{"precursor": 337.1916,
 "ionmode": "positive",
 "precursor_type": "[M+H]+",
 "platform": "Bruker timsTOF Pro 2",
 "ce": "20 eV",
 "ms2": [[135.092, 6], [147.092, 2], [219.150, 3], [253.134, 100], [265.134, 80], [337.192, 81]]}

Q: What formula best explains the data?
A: C21H24N2O2
Q: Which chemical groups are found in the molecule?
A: amide, aniline nitrogen, benzene ring
Q: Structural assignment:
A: O=C(Cc1ccccc1)N1CCc2ccc(NC3CCOCC3)cc21
